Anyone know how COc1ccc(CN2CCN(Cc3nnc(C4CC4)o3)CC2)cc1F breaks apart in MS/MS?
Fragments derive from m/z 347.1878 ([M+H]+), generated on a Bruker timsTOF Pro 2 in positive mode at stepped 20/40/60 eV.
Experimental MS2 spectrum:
above 30% of base peak:
139.0562 [C8H8FO+]	237.1407 [C13H18FN2O+]
5-30%:
99.0928 [C5H11N2+]	347.1881 [C18H24FN4O2+]
below 5%:
77.0402	105.0346
Ion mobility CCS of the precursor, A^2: 182.6
